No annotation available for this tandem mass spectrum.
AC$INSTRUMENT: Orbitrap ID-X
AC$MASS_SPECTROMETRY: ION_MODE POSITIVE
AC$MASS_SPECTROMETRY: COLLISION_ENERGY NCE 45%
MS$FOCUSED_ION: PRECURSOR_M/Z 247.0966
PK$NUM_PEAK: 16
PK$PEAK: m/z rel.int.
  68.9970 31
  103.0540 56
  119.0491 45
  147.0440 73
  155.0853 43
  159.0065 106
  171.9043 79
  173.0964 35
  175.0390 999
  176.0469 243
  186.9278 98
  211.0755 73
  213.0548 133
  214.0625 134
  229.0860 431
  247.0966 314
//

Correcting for [M+H]+, the parent compound comes out at 247.0966 - 1.0073 = 246.0893 Da.
Note: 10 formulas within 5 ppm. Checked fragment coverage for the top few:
C14H14O4 +0.5 ppm, 81%
C7H14N6O2S -2.3 ppm, 81%
C8H15N4O3P +4.7 ppm, 80%
Equal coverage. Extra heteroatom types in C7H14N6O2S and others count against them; C14H14O4 stands (+0.5 ppm, RDBE 8).
Candidate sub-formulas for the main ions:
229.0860 C14H13O3+, loss of water (H2O)
214.0625 C13H10O3+, loss of CH5O
213.0548 C13H9O3+, loss of CH6O
211.0755 C14H11O2+, loss of two waters (H4O2)
176.0469 C10H8O3+, loss of C4H7O
175.0390 C10H7O3+, loss of C4H8O
147.0440 C9H7O2+, loss of C5H8O2
119.0491 C8H7O+, loss of C6H8O3
103.0540 C8H7+, loss of C6H8O4
Result: Nodakenetin | C14H14O4 | CC(C)(O)C1Cc2cc3ccc(=O)oc3cc2O1
Natural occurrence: Angelica gigas, Angelica decursiva, Angelica dahurica, Halosciastrum melanotilingia and 50 more
